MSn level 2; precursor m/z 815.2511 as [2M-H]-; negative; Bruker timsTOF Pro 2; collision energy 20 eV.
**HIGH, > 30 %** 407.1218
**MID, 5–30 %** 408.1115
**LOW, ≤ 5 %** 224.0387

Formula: C18H24N4O3S2
Precursor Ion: C36H47N8O6S4-
Fragments: 407.1218 C18H23N4O3S2-; 224.0387 C10H10NO3S-
Smiles: c1cccc(CS(=O)(=O)CCNC(=O)Nc2nnc(C3CCCCC3)s2)c1
